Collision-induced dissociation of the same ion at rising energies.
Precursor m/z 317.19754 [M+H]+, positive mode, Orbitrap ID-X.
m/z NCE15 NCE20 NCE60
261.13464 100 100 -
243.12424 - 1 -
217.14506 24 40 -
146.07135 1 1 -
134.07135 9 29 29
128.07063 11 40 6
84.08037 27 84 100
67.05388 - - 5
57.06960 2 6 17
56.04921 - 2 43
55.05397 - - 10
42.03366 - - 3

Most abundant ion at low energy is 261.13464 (C13H17N4O2+); at high energy it is 84.08037 (C5H10N+).
{"formula": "C17H24N4O2", "smiles": "CN(c1cc(C#N)ccn1)C1CCN(C(=O)OC(C)(C)C)CC1"}
